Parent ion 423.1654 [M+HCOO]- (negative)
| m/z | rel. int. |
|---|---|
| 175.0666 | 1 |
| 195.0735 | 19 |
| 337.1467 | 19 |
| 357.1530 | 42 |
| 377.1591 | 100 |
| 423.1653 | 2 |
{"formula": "C19H21F3N4O", "rdbe": "10", "smiles": "Cc1nc2c(c(C(F)(F)F)n1)CC(C(=O)NCCNc1ccccc1)CC2", "instrument": "Bruker timsTOF Pro 2", "collision_energy": "20 eV", "ccs": "201.1"}
